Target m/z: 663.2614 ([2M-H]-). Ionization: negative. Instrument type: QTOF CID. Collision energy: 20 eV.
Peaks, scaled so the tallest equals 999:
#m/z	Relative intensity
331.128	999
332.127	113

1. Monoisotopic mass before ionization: 332.1348
2. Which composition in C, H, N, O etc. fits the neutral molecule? C15H19F3N2O3
3. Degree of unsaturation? 6
